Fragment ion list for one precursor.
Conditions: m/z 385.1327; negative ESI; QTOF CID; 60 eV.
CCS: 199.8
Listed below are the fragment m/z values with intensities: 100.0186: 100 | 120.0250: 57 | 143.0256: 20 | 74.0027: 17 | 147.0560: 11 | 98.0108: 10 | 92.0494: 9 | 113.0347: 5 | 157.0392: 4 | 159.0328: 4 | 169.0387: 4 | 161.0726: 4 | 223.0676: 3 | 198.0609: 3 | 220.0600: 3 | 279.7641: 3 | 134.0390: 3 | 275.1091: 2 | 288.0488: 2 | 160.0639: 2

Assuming [M+HCOO]-, subtracting the adduct gives 385.1327 - 44.9982 = 340.1345 Da for the neutral.
60 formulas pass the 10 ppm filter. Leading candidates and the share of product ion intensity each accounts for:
C11H17FN10S +0.8 ppm, 98%
C18H17FN4O2 +2.8 ppm, 98%
C18H20N4OS -3.8 ppm, 98%
Candidates C18H17FN4O2 and C11H17FN10S explain the spectrum equally; C18H17FN4O2 is correct (+2.8 ppm, RDBE 12).
Observed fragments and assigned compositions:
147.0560 C8H7N2O-, loss of C11H11FN2O3
120.0250 C7H3FN-, loss of C12H15N3O4
100.0186 C7H2N-, loss of C12H16FN3O4
98.0108 C3H2N2O2-, loss of C16H16FN2O2
92.0494 C6H6N-, loss of C13H12FN3O4
Compound: CN(CC(N)=O)C(=O)c1cccc(NCc2ccc(F)c(C#N)c2)c1; Formula: C18H17FN4O2
